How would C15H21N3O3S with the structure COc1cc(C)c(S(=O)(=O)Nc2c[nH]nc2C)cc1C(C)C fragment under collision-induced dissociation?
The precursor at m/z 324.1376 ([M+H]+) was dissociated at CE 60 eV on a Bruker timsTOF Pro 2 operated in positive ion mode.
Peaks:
Intense (>30%): 91.0547 [C7H7+], 96.0562 [C4H6N3+], 105.0708 [C8H9+], 108.0577, 117.0704 [C9H9+], 126.0138, 133.0660. Moderate (5-30%): 77.0390 [C6H5+], 78.0466, 109.0111, 115.0551, 116.0627, 119.0860 [C9H11+], 131.0869 [C10H11+], 148.0892, 149.0955 [C10H13O+].
